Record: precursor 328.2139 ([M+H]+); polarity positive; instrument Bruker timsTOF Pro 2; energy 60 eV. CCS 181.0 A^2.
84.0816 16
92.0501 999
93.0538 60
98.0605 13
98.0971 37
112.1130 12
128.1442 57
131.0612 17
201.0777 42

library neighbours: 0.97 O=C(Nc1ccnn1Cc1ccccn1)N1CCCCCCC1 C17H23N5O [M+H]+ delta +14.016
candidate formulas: C15H26FN5O2 (-1.3 ppm), C18H25N5O (+2.2 ppm), C13H31FN3O3P (-6.4 ppm); 17 CHNOPSFCl formulas within 10 ppm
formula: C18H25N5O
smiles: CCC1CCCN(C(=O)Nc2ccnn2Cc2ccccn2)CC1
